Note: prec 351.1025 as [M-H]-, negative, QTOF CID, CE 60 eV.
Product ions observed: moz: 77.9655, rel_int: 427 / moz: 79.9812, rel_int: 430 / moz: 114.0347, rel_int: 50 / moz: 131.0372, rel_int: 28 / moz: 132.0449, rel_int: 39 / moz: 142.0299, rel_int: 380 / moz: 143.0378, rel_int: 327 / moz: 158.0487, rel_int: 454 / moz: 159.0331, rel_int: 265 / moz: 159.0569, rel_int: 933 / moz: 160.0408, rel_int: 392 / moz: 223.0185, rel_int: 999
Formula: C16H20N2O5S
Groups: carboxylic acid; sulfonamide; benzene ring; pyridine
Smiles: CC(C)CC(CNS(=O)(=O)c1ccc2[nH]c(=O)ccc2c1)C(=O)O
